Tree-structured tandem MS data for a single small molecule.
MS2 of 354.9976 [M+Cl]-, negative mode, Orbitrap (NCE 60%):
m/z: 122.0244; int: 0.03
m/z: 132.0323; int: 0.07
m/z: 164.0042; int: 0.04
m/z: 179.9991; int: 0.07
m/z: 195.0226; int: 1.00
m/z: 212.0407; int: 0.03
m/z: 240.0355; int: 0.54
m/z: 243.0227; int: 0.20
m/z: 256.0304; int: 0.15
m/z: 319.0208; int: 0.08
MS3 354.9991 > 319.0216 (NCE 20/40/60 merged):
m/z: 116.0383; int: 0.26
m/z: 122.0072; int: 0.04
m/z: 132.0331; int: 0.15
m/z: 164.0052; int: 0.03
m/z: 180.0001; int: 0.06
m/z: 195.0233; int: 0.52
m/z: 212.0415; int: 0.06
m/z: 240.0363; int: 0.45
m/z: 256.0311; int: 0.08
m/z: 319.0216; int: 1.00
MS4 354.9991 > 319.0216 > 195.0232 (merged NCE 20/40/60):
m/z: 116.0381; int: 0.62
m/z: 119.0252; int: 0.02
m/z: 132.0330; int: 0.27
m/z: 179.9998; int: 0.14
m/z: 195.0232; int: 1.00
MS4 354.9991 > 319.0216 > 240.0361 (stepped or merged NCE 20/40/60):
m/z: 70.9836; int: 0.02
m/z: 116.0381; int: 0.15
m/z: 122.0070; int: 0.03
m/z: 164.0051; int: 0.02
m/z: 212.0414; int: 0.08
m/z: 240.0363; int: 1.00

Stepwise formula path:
C14H12ClN2O3S2- -(ClH)-> C14H11N2O3S2- -(CH3O2S)-> C13H8N2OS-
1. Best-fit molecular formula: C14H12N2O3S2
2. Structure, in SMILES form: CS(=O)(=O)c1ccc(Nc2nc(-c3ccoc3)cs2)cc1
